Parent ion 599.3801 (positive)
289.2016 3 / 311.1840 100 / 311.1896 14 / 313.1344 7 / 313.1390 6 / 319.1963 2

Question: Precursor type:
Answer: [2M+Na]+
Question: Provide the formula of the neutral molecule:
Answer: C16H24N4O
Question: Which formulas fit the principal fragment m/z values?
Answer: 311.1840 C16H24N4NaO+
Question: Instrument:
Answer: Bruker timsTOF Pro 2
Question: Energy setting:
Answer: 20 eV
Question: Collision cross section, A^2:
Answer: 252.0
